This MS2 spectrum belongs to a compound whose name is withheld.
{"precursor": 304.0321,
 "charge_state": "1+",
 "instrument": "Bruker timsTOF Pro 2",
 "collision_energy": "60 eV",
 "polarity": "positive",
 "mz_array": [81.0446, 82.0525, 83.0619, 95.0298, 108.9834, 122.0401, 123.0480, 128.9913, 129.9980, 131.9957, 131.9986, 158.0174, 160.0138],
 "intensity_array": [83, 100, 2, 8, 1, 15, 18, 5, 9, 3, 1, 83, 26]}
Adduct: [M+H]+
Exact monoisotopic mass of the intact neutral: 303.0245
Write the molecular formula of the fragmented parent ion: C11H12ClFN3O2S+
MS2 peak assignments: 158.0174 C7H6ClFN+, 82.0525 C4H6N2+, 81.0446 C4H5N2+
What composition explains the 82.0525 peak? C4H6N2+
How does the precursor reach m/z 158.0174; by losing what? C4H6N2O2S
Give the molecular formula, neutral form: C11H11ClFN3O2S
RDB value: 7
Functional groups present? aniline nitrogen; sulfonamide; benzene ring; pyrazole; aryl fluoride; aryl chloride
So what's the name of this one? N-(3-chloro-4-fluorophenyl)-N,1-dimethyl-1H-pyrazole-4-sulfonamide
Propose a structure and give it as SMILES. CN(c1ccc(F)c(Cl)c1)S(=O)(=O)c1cnn(C)c1
